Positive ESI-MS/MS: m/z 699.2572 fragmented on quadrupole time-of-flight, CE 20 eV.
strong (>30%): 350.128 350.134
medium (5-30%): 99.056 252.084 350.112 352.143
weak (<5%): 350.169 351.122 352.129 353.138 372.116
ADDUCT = [2M+H]+
FORMULA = C17H17F2N3O3
PRECURSOR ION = C34H35F4N6O6+
FRAGMENTS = 99.056 C4H7N2O+
SMILES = Fc1cccc(F)c1C(=O)N1CCC(C(=O)Nc2cc(C)on2)CC1
